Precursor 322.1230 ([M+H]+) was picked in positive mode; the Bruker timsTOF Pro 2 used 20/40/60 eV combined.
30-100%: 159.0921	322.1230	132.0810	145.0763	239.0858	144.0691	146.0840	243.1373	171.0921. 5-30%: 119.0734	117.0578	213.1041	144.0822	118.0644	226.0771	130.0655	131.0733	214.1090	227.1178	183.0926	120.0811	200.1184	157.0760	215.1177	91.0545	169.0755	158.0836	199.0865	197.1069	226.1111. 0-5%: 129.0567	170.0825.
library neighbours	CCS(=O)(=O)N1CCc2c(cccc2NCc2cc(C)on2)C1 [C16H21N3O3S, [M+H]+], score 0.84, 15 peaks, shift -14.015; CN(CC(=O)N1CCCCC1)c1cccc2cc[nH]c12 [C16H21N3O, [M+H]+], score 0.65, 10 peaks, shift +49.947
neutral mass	321.1147
formula	C15H19N3O3S
precursor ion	C15H20N3O3S+
name	2-methanesulfonyl-N-[(5-methyl-1,2-oxazol-3-yl)methyl]-1,2,3,4-tetrahydroisoquinolin-5-amine
smiles	N1(S(C)(=O)=O)CCc2c(cccc2NCc2cc(C)on2)C1
